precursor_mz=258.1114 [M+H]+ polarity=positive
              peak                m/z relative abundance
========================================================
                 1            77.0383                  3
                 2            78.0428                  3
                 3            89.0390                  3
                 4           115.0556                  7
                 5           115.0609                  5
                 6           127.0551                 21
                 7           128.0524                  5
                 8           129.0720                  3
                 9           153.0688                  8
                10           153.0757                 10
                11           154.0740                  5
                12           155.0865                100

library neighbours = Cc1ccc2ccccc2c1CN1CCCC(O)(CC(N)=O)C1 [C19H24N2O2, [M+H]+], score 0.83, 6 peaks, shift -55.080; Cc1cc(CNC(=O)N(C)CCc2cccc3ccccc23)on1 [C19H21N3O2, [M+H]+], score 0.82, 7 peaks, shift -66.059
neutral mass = 257.1052
formula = C15H15NO3
fragments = 155.0865 C12H11+, 129.0720 C10H9+, 127.0551 C10H7+, 77.0383 C6H5+
diagnostic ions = 77.0383 = phenyl
groups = carboxylic acid; amide; benzene ring
smiles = CC(C(=O)NCC(=O)O)c1ccc2ccccc2c1
instrument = Bruker timsTOF Pro 2
collision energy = 20/40/60 eV combined
